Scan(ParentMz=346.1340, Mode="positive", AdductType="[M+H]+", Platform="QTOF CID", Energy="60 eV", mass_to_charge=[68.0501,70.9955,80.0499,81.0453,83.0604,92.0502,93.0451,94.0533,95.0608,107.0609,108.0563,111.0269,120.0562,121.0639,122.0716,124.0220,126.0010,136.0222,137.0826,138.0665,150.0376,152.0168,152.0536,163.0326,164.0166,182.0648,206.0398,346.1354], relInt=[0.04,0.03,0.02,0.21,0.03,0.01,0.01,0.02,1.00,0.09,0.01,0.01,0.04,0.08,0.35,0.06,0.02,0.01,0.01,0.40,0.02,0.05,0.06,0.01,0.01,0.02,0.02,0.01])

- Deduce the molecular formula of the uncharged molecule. C16H19N5O2S
- Propose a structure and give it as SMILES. Cc1nc(C2CCCOC2)sc1-c1nc(Cc2cncn2C)no1
- Title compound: 3-[(1-methyl-1H-imidazol-5-yl)methyl]-5-[4-methyl-2-(oxan-3-yl)-1,3-thiazol-5-yl]-1,2,4-oxadiazole
